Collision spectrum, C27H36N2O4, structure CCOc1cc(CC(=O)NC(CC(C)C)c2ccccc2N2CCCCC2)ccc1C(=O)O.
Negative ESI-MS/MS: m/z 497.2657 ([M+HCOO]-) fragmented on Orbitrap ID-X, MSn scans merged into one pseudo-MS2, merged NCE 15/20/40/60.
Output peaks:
451.258	100	C27H35N2O4-
107.050	38	C7H7O-
135.081	34	C9H11O-
407.268	34	C26H35N2O2-
106.042	13	C7H6O-
379.237	12	C24H31N2O2-
121.029	7	C7H5O2-
